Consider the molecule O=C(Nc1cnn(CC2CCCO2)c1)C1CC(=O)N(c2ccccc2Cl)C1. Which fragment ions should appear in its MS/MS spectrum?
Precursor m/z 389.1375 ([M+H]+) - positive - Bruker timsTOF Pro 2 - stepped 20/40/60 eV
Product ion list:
{"productMz": [389.1385, 140.0272, 222.1245, 250.1194, 168.1140, 85.0654, 77.0391, 138.0673, 166.0617, 67.0545], "rel": [999, 782, 398, 324, 89, 88, 61, 58, 48, 22], "annotation": ["C19H22ClN4O3+", "C7H7ClN+", "C11H16N3O2+", "C12H16N3O3+", "C8H14N3O+", "C5H9O+", "C6H5+", "", "C7H8N3O2+", "C5H7+"]}
